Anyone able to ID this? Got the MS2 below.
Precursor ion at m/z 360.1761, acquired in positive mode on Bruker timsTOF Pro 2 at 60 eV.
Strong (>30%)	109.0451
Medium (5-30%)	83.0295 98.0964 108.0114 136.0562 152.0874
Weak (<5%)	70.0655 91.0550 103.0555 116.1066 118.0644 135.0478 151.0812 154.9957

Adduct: [M+H]+
Formula: C16H26FN3O3S
Smiles: CC1CN(S(=O)(=O)NCC(c2cccc(F)c2)N(C)C)CC(C)O1
